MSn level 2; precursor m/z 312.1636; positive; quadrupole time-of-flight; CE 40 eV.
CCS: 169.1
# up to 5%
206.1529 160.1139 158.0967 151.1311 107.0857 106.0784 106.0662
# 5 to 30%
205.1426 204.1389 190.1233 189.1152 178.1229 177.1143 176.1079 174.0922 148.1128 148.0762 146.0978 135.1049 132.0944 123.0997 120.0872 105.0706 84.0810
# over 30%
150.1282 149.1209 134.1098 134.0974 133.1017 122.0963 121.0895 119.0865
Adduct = [M+H]+
Formula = C16H25NO3S
Smiles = S(=O)(=O)(C(C)C)C(C)C(=O)N(CC)c1cc(C)cc(C)c1
